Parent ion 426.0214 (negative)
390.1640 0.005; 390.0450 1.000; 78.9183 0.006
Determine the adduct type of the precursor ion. [M+Cl]-. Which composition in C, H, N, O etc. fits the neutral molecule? C16H16F3NO3S2. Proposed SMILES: C1CC(NS(=O)(=O)c2ccc(C(F)(F)F)cc2)(c2cccs2)CCO1. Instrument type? Orbitrap ID-X. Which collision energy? NCE 15.
